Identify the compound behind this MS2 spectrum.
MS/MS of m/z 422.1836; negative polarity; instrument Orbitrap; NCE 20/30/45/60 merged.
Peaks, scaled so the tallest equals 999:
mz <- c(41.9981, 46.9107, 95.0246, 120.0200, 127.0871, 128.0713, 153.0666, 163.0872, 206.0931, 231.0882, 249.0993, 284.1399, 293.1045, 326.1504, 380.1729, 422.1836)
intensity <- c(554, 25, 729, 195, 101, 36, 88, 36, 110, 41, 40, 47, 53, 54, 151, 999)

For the [M-H]- case the neutral comes to 422.1836 + 1.0073 = 423.1909 Da.
59 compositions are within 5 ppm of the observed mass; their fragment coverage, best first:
C22H25N5O4 +0.5 ppm, 99%
C19H26FN5O5 -2.2 ppm, 99%
C17H26ClN9O2 +2.5 ppm, 97%
Equal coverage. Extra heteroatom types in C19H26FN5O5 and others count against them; C22H25N5O4 stands (+0.5 ppm, RDBE 13).
Reading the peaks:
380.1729 C20H22N5O3-, loss of ketene (C2H2O)
206.0931 C10H12N3O2-, loss of C12H12N2O2
153.0666 C7H9N2O2-, loss of C15H15N3O2
127.0871 C6H11N2O-, loss of C16H13N3O3
120.0200 C5H2N3O-, loss of C17H22N2O3
95.0246 C4H3N2O-, loss of C18H21N3O3
41.9981 CNO-, loss of C21H24N4O3; cyanate
Substructures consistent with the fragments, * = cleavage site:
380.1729 *N1CCC(NC(=O)C2CCCCN2C(=O)c2ccc(=O)[nH]n2)c2ccccc21
206.0931 *C1CCCCN1C(=O)c1ccc(=O)[nH]n1
153.0666 *NC(=O)C1CCCCN1C(*)=O
127.0871 *NC(=O)C1CCCCN1*
Match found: C22H25N5O4 / CC(=O)N1CCC(NC(=O)C2CCCCN2C(=O)c2ccc(=O)[nH]n2)c2ccccc21
